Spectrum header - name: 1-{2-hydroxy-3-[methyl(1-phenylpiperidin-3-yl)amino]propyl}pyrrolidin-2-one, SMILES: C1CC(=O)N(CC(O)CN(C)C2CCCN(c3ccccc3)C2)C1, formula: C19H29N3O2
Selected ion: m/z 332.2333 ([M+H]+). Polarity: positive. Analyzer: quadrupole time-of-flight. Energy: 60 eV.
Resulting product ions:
<mz>77.039 104.050 106.066 118.066 130.066 132.081 158.097 160.113</mz>
<intensity>0.43 0.82 0.12 0.35 0.34 0.90 0.55 1.00</intensity>
CCS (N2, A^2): 178.2
